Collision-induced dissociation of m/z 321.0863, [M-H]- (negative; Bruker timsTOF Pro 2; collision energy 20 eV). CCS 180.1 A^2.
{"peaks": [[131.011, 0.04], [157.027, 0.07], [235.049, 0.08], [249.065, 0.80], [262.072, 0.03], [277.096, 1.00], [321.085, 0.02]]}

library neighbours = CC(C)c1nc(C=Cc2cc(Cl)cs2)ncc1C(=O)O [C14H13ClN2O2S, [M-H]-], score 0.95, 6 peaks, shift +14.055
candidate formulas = C16H13F3N2O2 (+2.1 ppm), C13H17F3N2O2S (-8.4 ppm), C14H21F2O2PS (-10.0 ppm); 73 CHNOPSFCl formulas within 10 ppm
formula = C16H13F3N2O2
smiles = CC(C)c1nc(C=Cc2cc(F)c(F)c(F)c2)ncc1C(=O)O
